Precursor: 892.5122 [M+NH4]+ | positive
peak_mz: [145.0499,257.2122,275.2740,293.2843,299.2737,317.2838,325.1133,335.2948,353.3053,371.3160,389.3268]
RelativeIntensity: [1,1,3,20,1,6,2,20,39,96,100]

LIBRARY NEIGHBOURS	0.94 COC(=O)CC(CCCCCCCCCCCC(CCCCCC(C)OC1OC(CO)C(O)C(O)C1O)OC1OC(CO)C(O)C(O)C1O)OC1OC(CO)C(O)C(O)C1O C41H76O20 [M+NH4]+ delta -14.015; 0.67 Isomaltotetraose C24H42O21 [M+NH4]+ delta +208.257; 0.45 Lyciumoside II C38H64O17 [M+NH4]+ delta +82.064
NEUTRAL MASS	874.4773
FORMULA	C40H74O20
FRAGMENTS	389.3268 C22H45O5+; 371.3160 C22H43O4+
GROUPS	carboxylic acid; alcohol; glycoside; long alkyl chain
SMILES	CC(CCCCCC(CCCCCCCCCCCC(CC(=O)O)OC1OC(CO)C(O)C(O)C1O)OC1OC(CO)C(O)C(O)C1O)OC1OC(CO)C(O)C(O)C1O
INSTRUMENT	Orbitrap ID-X
COLLISION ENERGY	20% (normalized)
